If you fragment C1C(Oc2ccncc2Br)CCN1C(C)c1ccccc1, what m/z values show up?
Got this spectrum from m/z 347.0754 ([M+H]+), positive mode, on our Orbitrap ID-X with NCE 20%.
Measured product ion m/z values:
strong (>30%): 243.0127 105.0696
medium (5-30%): 347.0745 278.0175 173.9548 70.0649
